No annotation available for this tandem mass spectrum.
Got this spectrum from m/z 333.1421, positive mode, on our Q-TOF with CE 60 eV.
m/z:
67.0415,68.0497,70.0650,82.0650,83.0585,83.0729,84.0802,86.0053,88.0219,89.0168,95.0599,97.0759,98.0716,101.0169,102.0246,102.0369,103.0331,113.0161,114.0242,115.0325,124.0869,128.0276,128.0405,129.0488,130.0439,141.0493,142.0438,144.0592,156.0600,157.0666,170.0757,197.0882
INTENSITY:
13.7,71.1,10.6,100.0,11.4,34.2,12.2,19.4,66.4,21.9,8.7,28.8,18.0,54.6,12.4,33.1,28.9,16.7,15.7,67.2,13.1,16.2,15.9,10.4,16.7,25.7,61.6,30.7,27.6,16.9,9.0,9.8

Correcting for [M+H]+, the parent compound comes out at 333.1421 - 1.0073 = 332.1348 Da.
At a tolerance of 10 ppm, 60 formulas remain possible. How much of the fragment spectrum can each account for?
C11H18F2N8S +1.5 ppm, 99%
C8H19F3N8OS -1.9 ppm, 99%
C13H24N4O2S2 +2.3 ppm, 99%
Coverage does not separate C13H24N4O2S2 from C11H18F2N8S; the formula is C13H24N4O2S2 (+2.3 ppm, RDBE 4).
Given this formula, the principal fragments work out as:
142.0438 C5H8N3S+, loss of C8H17NO2S
115.0325 C4H7N2S+, loss of C9H18N2O2S
101.0169 C3H5N2S+, loss of C10H20N2O2S
88.0219 C3H6NS+, loss of C10H19N3O2S
83.0729 C5H9N+, loss of C8H16N3O2S2
82.0650 C5H8N+, loss of C8H17N3O2S2
68.0497 C4H6N+, loss of C9H19N3O2S2
Substructure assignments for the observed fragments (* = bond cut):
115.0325 *c1nc(CC)ns1
101.0169 *Cc1nsc(*)n1
Candidate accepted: CCCCS(=O)(=O)N1CCCN(c2nc(CC)ns2)CC1, C13H24N4O2S2.
